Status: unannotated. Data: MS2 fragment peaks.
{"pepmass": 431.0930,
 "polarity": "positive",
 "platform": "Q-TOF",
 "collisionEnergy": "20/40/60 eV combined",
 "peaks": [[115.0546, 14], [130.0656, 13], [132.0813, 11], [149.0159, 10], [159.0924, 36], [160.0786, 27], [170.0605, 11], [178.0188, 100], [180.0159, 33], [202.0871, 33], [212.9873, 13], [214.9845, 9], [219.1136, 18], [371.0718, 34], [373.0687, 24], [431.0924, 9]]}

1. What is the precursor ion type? [M+H]+
2. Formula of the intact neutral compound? C22H20Cl2N2O3
3. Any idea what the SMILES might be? COC(=O)C(Cc1c[nH]c2ccccc12)NC(=O)C1CC1c1ccc(Cl)cc1Cl
